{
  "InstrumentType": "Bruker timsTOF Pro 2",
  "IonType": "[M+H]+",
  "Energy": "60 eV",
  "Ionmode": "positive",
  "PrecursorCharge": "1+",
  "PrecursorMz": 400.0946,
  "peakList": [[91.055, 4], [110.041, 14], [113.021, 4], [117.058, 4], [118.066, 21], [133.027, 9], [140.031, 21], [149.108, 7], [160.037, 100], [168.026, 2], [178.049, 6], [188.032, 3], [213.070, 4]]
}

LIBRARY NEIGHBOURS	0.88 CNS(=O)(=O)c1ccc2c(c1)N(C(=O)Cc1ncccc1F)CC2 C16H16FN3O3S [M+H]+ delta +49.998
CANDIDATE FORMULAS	C12H14FN9O4S (-0.1 ppm), C17H16F3N3O3S (+2.2 ppm), C11H21N5O7S2 (-2.3 ppm), C23H17N3S2 (+2.3 ppm); 189 CHNOPSFCl formulas within 10 ppm
FORMULA	C17H16F3N3O3S
SMILES	O=S(=O)(NC)c1ccc2c(c1)N(C(=O)Cc1cccc(C(F)(F)F)n1)CC2
